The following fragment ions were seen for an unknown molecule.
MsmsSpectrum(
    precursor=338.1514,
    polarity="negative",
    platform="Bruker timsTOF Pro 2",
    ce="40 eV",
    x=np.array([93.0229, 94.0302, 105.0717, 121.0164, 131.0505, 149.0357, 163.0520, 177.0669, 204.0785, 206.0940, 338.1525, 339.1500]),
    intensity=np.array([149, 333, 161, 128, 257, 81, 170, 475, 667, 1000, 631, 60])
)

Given [M-H]-, one obtains M = 338.1514 + 1.0073 = 339.1587 Da.
Candidate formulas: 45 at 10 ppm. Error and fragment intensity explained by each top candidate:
C12H21N9OS -0.9 ppm, 98%
C19H21N3O3 +1.1 ppm, 98%
C16H22FN3O4 -2.2 ppm, 98%
C14H22ClN7O +3.7 ppm, 98%
C17H26NO4P -3.7 ppm, 98%
Candidate C19H21N3O3 preferred (+1.1 ppm, RDBE 11); candidates such as C12H21N9OS achieve the same coverage only with more heteroatom kinds.
Given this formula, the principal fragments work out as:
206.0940 C10H12N3O2-, loss of C9H8O
204.0785 C10H10N3O2-, loss of C9H10O
177.0669 C9H9N2O2-, loss of C10H11NO
131.0505 C9H7O-, loss of C10H13N3O2
94.0302 C5H4NO-, loss of C14H16N2O2
This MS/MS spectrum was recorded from Cc1ccccc1CC(=O)N1CCN(C(=O)c2ccc(=O)[nH]c2)CC1, which has the formula C19H21N3O3.
